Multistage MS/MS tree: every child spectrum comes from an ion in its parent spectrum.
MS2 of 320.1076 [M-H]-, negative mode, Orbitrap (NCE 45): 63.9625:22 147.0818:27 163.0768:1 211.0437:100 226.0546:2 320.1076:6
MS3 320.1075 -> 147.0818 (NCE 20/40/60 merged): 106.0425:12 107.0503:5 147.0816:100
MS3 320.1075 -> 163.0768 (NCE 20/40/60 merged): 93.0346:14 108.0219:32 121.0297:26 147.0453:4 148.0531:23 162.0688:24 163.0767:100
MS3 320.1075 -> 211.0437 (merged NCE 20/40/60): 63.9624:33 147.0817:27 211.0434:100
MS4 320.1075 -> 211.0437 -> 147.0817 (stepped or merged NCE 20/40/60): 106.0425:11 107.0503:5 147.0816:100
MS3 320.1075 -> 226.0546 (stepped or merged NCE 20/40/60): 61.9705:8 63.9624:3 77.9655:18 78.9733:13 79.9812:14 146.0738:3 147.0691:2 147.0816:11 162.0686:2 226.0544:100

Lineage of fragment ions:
C15H18N3O3S- -(C5H7N3O2S)-> C10H11O-
C15H18N3O3S- -(C5H7N3)-> C10H11O3S- -(O2S)-> C10H11O-
C15H18N3O3S- -(C5H6N2)-> C10H12NO3S-
Formula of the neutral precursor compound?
C15H19N3O3S
Proposed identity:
N-(3,5-dimethyl-1H-pyrazol-4-yl)-2,2-dimethyl-2,3-dihydro-1-benzofuran-5-sulfonamide
Structure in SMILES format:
c1(C)n[nH]c(C)c1NS(=O)(=O)c1ccc2c(c1)CC(C)(C)O2
